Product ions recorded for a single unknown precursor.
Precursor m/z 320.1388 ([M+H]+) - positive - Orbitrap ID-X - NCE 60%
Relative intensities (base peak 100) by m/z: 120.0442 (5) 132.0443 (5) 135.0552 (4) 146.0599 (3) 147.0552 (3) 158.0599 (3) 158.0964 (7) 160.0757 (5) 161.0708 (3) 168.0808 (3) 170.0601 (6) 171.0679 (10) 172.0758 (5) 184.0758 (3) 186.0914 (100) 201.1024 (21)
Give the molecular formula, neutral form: C19H17N3O2. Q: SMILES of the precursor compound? c1ccc2oc(C3CCCN(c4nc5ccccc5o4)C3)nc2c1. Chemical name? 2-[1-(1,3-Benzoxazol-2-yl)piperidin-3-yl]-1,3-benzoxazole.
